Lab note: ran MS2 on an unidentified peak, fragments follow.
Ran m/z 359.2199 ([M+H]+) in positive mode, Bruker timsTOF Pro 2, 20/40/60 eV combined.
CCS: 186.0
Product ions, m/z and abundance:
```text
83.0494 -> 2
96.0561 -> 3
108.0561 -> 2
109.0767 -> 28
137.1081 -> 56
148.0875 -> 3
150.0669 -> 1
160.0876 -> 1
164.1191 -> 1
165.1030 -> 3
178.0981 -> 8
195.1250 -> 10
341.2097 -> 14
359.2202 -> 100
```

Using [M+H]+, the arithmetic 359.2199 - 1.0073 gives 358.2126 Da for M.
Candidates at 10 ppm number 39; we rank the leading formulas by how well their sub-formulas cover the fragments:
C18H26N6O2 +2.5 ppm, 100%
C15H27FN6O3 -0.7 ppm, 99%
C16H31N4O3P -2.1 ppm, 99%
C17H31ClN4O2 -2.6 ppm, 90%
C15H30N6O2S -6.9 ppm, 89%
Parsimony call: C18H26N6O2 (+2.5 ppm, RDBE 9) beats C15H27FN6O3, which covers the fragments equally but needs more heteroatom kinds.
Reading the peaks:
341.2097 C18H25N6O+, loss of water (H2O)
195.1250 C9H15N4O+, loss of C9H12N2O
178.0981 C9H12N3O+, loss of C9H15N3O
137.1081 C8H13N2+, loss of C10H14N4O2
109.0767 C6H9N2+, loss of C12H18N4O2
Fragment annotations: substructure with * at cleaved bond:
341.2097 *CCC(NC(=O)Cc1c(C)nn(CC)c1C)C(C*)Nc1ccncn1
195.1250 *NC1CCOCC1Nc1ccncn1
178.0981 *C1CCOCC1Nc1ccncn1
137.1081 *Cc1c(C)nn(CC)c1C
Identified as C1(Nc2ccncn2)COCCC1NC(=O)Cc1c(C)nn(CC)c1C (molecular formula C18H26N6O2).
